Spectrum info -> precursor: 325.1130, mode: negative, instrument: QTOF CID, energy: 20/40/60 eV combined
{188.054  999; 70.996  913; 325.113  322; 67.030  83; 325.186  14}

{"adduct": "[M-H]-", "candidate_formulas": "C17H18N4OS (+0.4 ppm), C14H16F6N2 (-4.6 ppm), C15H23N2O2PS (-4.6 ppm), C14H22N4OS2 (-9.9 ppm); 52 CHNOPSFCl formulas within 10 ppm", "formula": "C17H18N4OS", "fragments": "188.054 C11H10NS-; 67.030 C3H3N2-", "groups": "amide, benzene ring, imidazole, thiazole", "smiles": "Cc1nc(Cc2ccccc2)sc1C(=O)NCCn1ccnc1"}
